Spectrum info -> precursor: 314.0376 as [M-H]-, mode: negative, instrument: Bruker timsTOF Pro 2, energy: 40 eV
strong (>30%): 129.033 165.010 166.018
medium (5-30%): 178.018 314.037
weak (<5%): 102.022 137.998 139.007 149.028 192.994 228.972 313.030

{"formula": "C12H14ClN3O3S", "smiles": "COCC1(S(=O)(=O)Nc2ccc3[nH]ncc3c2Cl)CC1"}
